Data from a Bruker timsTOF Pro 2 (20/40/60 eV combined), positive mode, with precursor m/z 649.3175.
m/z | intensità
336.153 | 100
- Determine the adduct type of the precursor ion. [2M+Na]+
- Molecular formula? C14H23N3O5
- What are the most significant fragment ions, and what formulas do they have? 336.153 C14H23N3NaO5+
